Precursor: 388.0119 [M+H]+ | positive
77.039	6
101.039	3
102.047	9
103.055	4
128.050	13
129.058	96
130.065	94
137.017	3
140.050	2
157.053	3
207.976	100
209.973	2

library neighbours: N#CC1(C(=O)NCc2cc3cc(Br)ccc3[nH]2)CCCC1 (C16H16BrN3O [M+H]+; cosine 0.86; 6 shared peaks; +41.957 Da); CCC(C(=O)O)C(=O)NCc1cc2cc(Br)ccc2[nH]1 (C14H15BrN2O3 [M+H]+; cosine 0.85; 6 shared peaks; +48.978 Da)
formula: C17H14BrN3OS
precursor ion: C17H15BrN3OS+
groups: amide, nitrile, benzene ring, indole, thiophene, aryl bromide
smiles: CCc1cc(C#N)c(NC(=O)Cc2c[nH]c3cc(Br)ccc23)s1
instrument: Bruker timsTOF Pro 2
collision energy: 60 eV
ccs: 186.0
